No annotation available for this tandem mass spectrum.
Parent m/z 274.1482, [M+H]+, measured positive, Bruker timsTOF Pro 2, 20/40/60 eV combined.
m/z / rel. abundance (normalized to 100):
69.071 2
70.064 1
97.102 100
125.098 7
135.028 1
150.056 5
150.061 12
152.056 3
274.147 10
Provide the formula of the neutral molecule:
C13H23NO3S
Molecular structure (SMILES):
O=C(NC1CCCS(=O)(=O)C1)C1CCCCCC1
